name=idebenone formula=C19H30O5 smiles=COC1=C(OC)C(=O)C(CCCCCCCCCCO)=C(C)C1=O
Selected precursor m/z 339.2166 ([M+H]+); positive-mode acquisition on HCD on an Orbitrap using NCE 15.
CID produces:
- low abundance: 81.070, 95.085, 137.132, 167.070, 171.065, 193.086, 207.102, 209.081, 229.159, 257.153, 290.187
- less abundant: 183.065, 223.096, 261.185, 289.180, 293.211, 307.190, 321.206, 339.216
- abundant: 197.081
